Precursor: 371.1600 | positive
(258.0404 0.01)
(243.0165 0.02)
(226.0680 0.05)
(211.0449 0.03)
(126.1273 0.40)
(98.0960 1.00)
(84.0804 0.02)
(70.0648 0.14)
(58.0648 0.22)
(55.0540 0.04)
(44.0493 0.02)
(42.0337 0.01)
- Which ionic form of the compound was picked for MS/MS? [M+H]+
- Predicted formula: C21H26N2S2
- What's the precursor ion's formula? C21H27N2S2+
- What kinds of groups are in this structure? tertiary amine, aniline nitrogen, thioether, benzene ring, piperidine
- Identify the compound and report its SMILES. CSc1ccc2c(c1)N(CCC1CCCCN1C)c1ccccc1S2
- What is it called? thioridazine
- Which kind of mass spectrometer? Orbitrap ID-X
- Collision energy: NCE 60
